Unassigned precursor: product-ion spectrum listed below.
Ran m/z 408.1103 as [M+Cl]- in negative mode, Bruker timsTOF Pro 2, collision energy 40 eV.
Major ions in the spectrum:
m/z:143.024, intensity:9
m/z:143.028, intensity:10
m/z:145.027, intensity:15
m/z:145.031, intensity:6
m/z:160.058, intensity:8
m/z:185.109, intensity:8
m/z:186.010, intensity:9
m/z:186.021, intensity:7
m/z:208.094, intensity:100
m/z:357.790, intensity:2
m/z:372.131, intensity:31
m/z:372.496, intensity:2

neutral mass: 373.1402
precursor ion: C20H18ClF3N3O-
fragments: 372.131 C20H17F3N3O-; 208.094 C12H12F2N-; 185.109 C12H13N2-; 145.027 C7H4F3-; 143.024 C8H3N2O-
neutral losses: ClH (hydrogen chloride) to 372.131
formula: C20H18F3N3O
rdbe: 12
groups: nitrile; urea; benzene ring; piperidine; trifluoromethyl
smiles: N#Cc1ccc(NC(=O)N2CCCCC2c2cccc(C(F)(F)F)c2)cc1
name: N-(4-cyanophenyl)-2-[3-(trifluoromethyl)phenyl]piperidine-1-carboxamide
